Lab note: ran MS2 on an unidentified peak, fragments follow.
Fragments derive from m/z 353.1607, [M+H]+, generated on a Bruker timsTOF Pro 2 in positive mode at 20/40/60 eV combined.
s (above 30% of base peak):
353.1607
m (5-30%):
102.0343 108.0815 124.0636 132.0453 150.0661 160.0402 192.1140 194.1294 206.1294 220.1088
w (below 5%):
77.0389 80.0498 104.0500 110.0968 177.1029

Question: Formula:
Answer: C19H20N4O3
Question: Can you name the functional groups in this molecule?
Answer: amide; nitrile; benzene ring; pyrrolidine
Question: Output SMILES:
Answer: Cc1noc(C23CCCC2CN(C(=O)COc2ccccc2C#N)C3)n1
Question: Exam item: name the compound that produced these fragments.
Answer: 2-{2-[(3aR,6aR)-3a-(3-methyl-1,2,4-oxadiazol-5-yl)-octahydrocyclopenta[c]pyrrol-2-yl]-2-oxoethoxy}benzonitrile
